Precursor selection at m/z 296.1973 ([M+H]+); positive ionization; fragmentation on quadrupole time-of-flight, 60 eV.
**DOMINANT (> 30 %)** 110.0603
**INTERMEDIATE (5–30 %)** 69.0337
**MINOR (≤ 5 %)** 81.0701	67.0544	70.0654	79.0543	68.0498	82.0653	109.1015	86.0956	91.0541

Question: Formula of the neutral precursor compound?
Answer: C15H25N3O3
Question: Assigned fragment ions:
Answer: 110.0603 C6H8NO+, 81.0701 C6H9+, 70.0654 C4H8N+, 69.0337 C4H5O+, 67.0544 C5H7+
Question: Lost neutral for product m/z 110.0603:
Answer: C9H18N2O2
Question: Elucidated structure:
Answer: Cc1nc(CNC(=O)NC2CC(C)(C)OC2(C)C)oc1C
